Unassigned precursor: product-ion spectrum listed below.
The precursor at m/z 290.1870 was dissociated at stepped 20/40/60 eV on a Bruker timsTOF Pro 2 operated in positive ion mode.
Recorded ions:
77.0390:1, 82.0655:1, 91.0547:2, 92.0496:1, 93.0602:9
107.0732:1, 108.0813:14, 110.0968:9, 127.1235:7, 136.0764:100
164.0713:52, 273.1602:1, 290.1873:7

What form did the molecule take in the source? [M+H]+. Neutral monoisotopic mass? 289.1790. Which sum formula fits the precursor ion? C16H24N3O2+. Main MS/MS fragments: 164.0713 C9H10NO2+, 136.0764 C8H10NO+, 108.0813 C7H10N+. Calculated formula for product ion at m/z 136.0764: C8H10NO+. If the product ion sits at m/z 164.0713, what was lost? C7H14N2. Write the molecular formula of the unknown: C16H23N3O2. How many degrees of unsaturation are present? 7. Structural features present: amide, primary amine, pyridine. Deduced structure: Cc1cc(C)c(CC(=O)NC2CC(N)C23CCC3)c(=O)[nH]1.
